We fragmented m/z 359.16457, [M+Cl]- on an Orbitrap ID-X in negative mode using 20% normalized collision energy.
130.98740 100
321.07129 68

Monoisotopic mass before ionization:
324.1950
Formula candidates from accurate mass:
C11H26ClFN8 (-0.4 ppm), C19H24N4O (+0.5 ppm), C14H24F4N4 (+4.5 ppm), C18H28O5 (+4.6 ppm); 11 CHNOPSFCl formulas within 5 ppm
Empirical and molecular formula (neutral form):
C19H24N4O
